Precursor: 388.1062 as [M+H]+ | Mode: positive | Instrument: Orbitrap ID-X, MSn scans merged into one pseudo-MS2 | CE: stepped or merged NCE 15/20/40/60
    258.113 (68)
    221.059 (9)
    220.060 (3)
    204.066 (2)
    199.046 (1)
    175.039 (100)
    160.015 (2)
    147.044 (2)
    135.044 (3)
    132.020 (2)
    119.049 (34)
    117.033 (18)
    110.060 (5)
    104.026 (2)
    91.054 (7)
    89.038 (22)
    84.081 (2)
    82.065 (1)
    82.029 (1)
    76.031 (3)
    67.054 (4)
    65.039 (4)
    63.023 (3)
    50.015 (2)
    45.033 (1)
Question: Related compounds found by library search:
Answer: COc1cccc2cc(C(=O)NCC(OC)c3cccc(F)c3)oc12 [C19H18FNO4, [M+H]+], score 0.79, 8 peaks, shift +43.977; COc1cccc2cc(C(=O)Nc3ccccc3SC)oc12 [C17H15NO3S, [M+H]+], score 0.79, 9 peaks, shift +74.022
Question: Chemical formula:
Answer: C19H18ClN3O4
Question: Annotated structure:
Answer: COc1cccc2cc(C(=O)N3CCCC(Oc4ncc(Cl)cn4)C3)oc12
